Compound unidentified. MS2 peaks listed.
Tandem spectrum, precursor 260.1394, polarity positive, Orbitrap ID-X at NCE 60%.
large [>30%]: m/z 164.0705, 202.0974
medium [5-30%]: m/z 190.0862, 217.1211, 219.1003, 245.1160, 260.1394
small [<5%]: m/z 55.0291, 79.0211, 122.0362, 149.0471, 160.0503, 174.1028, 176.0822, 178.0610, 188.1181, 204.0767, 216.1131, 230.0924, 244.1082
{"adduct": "[M+H]+", "precursor_ion": "C14H18N3O2+", "fragments": "245.1160 C13H15N3O2+, 219.1003 C11H13N3O2+, 202.0974 C11H12N3O+", "neutral_losses": "CH3 (a methyl radical) to 245.1160", "formula": "C14H17N3O2", "groups": "methoxy, benzene ring", "smiles": "COc1cc(OC)cc(-c2nnc3n2CCCC3)c1"}
